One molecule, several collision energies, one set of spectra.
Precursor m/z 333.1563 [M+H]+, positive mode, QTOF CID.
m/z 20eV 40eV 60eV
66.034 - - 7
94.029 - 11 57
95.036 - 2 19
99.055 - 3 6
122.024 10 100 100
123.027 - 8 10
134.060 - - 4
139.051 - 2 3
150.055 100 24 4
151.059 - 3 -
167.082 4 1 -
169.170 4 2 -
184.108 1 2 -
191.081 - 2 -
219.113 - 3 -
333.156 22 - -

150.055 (C8H8NO2+) dominates at low energy and 122.024 (C6H4NO2+) at high energy.
- Determine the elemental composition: C16H20N4O4
- 2D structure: CCOc1ccc(C(=O)NC2COCC2Oc2cnn(C)c2)cn1
- Annotated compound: 6-ethoxy-N-[(3S,4S)-4-[(1-methyl-1H-pyrazol-4-yl)oxy]oxolan-3-yl]pyridine-3-carboxamide
